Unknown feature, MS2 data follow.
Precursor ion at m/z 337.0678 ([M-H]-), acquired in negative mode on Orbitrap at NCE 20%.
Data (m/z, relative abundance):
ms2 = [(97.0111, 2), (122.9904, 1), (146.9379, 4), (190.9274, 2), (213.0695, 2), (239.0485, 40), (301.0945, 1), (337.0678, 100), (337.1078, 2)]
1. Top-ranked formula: C15H18N2O3S2
2. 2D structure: CC(C)NS(=O)(=O)c1ccc(NC(=O)Cc2cccs2)cc1
